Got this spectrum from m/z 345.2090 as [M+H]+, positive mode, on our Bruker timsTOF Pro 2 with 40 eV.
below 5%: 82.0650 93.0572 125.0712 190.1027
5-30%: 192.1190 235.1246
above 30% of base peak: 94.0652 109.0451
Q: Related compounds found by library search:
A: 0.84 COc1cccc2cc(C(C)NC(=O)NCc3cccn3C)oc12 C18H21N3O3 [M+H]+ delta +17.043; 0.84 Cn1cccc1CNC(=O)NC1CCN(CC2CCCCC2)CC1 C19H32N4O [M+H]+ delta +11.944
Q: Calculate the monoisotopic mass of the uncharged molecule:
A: 344.2012
Q: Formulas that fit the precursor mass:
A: C19H25FN4O (+1.4 ppm), C12H30FN4O4P (+8.3 ppm), C16H29FN4OS (-8.4 ppm); 33 CHNOPSFCl formulas within 10 ppm
Q: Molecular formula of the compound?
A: C19H25FN4O
Q: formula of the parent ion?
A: C19H26FN4O+
Q: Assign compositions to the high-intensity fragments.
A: 235.1246 C13H16FN2O+; 192.1190 C12H15FN+; 109.0451 C7H6F+; 94.0652 C6H8N+
Q: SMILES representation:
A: Cn1cccc1CNC(=O)NC1CCN(Cc2ccccc2F)CC1
Q: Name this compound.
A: 1-{1-[(2-fluorophenyl)methyl]piperidin-4-yl}-3-[(1-methyl-1H-pyrrol-2-yl)methyl]urea
